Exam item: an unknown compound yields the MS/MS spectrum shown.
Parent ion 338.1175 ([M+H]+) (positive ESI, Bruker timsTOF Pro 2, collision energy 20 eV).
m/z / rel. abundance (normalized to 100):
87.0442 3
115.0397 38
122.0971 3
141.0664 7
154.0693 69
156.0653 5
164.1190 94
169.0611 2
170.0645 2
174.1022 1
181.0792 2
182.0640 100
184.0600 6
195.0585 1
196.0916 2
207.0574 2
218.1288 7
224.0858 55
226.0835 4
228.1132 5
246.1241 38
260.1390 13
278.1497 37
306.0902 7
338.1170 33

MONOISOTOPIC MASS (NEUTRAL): 337.1096. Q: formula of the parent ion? C15H20N3O4S+. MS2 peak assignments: 306.0902 C14H16N3O3S+, 224.0858 C10H14N3OS+, 182.0640 C9H12NOS+, 154.0693 C8H12NS+, 141.0664 C6H9N2O2+. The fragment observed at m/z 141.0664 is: C6H9N2O2+. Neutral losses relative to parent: CH4O (methanol) to 306.0902. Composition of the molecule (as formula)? C15H19N3O4S. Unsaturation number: 8. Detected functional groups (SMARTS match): ester; methoxy; thiazole. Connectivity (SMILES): COC(=O)CCc1nc(Cn2c3c(sc2=O)CCCCC3)no1.
